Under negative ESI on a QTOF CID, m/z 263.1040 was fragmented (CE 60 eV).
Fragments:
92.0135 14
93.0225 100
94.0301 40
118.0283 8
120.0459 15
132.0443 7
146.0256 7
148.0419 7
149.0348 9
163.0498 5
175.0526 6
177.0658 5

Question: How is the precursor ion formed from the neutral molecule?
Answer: [M-H]-
Question: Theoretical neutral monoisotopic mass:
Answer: 264.1110
Question: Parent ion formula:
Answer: C13H15N2O4-
Question: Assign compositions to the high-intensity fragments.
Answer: 149.0348 C7H5N2O2-; 120.0459 C7H6NO-; 94.0301 C5H4NO-; 93.0225 C5H3NO-; 92.0135 C5H2NO-
Question: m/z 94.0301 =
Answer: C5H4NO-
Question: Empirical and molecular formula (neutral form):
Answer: C13H16N2O4
Question: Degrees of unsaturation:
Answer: 7
Question: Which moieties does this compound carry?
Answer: carboxylic acid; amide; phenol; pyridine; piperidine
Question: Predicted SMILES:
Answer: CC1CC(C(=O)O)CCN1C(=O)c1cncc(O)c1
